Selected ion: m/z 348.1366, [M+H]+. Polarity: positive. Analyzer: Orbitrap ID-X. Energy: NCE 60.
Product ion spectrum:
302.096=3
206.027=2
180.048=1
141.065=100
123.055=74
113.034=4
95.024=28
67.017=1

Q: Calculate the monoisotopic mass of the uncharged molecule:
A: 347.1304
Q: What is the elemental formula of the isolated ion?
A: C17H22N3O3S+
Q: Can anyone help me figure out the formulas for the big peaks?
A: 302.096 C15H16N3O2S+, 123.055 C6H7N2O+, 95.024 C4H3N2O+
Q: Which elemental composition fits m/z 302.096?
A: C15H16N3O2S+
Q: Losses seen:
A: C2H6O (ethanol) to 302.096
Q: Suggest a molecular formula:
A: C17H21N3O3S
Q: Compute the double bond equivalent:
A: 9
Q: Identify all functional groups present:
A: ester; amide; thiophene; pyrazole
Q: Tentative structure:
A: CCOC(=O)c1c(NC(=O)c2ccn(CC)n2)sc2c1CCCC2
